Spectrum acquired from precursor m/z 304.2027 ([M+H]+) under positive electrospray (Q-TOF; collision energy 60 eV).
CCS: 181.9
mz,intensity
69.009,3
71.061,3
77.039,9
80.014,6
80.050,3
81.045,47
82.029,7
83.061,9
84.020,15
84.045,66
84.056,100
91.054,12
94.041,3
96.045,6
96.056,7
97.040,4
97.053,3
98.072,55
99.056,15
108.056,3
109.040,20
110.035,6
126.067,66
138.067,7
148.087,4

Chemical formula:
C17H25N3O2
Annotation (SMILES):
O=C1CC(c2noc(CCC3CCC3)n2)CN1CC1CCC1
